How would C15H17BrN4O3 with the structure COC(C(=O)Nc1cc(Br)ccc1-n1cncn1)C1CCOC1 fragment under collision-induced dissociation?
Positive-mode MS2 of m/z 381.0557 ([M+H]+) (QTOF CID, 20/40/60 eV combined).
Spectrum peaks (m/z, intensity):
mz,intensity
83.049,59
85.065,54
115.075,34
118.054,4
159.043,3
168.069,4
238.992,12
248.977,7
301.008,3
321.035,38
381.056,100
CCS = 174.5
